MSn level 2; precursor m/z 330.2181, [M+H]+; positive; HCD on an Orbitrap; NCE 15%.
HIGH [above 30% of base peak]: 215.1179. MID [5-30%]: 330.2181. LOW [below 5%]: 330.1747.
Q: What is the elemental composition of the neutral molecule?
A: C19H27N3O2
Q: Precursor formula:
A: C19H28N3O2+
Q: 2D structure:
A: Cc1[nH]c2ccc(N(C)C)cc2c(=O)c1CN1CC(C)OC(C)C1
